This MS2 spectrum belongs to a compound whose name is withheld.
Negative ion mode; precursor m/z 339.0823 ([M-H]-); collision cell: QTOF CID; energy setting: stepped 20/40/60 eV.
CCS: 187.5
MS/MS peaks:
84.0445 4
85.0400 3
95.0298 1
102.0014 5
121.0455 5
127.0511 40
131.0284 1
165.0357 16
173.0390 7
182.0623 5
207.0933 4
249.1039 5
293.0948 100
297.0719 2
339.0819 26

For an [M-H]- ion, the uncharged species has mass 339.0823 + 1.0073 = 340.0896 Da.
With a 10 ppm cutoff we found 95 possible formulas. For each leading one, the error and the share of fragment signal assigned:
C15H17FN2O4S +0.8 ppm, 100%
C11H22ClN4O2PS +1.8 ppm, 100%
C12H18F2N2O5S -2.6 ppm, 100%
C9H21N6O2PS2 -2.7 ppm, 100%
C15H17FN2O4S and C12H18F2N2O5S explain the fragments about equally well. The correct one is C15H17FN2O4S (+0.8 ppm, RDBE 8).
What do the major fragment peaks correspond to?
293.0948 C14H14FN2O4-, loss of CH2S
173.0390 C6H9N2O2S-, loss of C9H7FO2
165.0357 C9H6FO2-, loss of C6H10N2O2S
127.0511 C5H7N2O2-, loss of C10H9FO2S
121.0455 C8H6F-, loss of C7H10N2O4S
Fragment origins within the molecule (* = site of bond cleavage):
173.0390 *NC(=O)C1CSCN1C(C)=O
165.0357 *C(CC(=O)O)c1ccc(F)cc1
121.0455 *CC(*)c1ccc(F)cc1
Match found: C15H17FN2O4S / CC(=O)N1CSCC1C(=O)NC(CC(=O)O)c1ccc(F)cc1
